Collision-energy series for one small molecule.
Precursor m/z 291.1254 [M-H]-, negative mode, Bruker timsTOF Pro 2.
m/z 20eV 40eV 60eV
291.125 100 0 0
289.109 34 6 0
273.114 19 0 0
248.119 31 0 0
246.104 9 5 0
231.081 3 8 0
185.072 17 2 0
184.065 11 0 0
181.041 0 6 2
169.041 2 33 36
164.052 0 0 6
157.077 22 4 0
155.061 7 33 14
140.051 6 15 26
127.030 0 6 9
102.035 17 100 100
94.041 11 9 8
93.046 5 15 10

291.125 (C17H15N4O-) dominates at low energy and 102.035 (C7H4N-) at high energy.
1. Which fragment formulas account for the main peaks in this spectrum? 273.114 C17H13N4-, 248.119 C16H14N3-, 185.072 C11H9N2O-, 184.065 C11H8N2O-, 169.041 C10H5N2O-, 157.077 C10H9N2-, 155.061 C10H7N2-, 140.051 C10H6N-
2. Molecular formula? C17H16N4O
3. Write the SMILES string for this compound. N#Cc1cccc(C2(NC(=O)CCc3cnccn3)CC2)c1
